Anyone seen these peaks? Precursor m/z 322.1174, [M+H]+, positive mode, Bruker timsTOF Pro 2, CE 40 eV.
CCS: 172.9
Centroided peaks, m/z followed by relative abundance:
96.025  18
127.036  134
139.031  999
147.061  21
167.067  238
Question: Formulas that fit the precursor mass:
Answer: C16H17F2N3S (-3.1 ppm), C16H14F3N3O (+3.8 ppm), C12H21Cl2N5O (-6.8 ppm), C11H17F2N5O2S (+9.4 ppm); 51 CHNOPSFCl formulas within 10 ppm
Question: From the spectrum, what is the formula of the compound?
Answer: C16H14F3N3O
Question: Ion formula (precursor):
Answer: C16H15F3N3O+
Question: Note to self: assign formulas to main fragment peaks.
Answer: 167.067 C10H9F2+; 139.031 C6H4FN2O+; 127.036 C7H5F2+
Question: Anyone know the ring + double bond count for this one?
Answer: 10
Question: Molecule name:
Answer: 2-(2,4-difluorophenyl)-N-(5-fluoropyridin-3-yl)pyrrolidine-1-carboxamide
Question: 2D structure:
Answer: O=C(Nc1cncc(F)c1)N1CCCC1c1ccc(F)cc1F
